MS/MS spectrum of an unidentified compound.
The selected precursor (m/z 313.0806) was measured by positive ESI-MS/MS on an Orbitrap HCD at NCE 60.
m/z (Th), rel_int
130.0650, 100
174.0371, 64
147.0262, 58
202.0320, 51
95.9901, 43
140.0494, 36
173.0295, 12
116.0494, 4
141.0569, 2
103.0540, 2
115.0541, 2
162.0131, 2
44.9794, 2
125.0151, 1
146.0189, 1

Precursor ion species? [M+H]+
Formula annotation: C17H13FN2OS
Structure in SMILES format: Nc1sc(-c2ccccc2)cc1C(=O)Nc1ccc(F)cc1
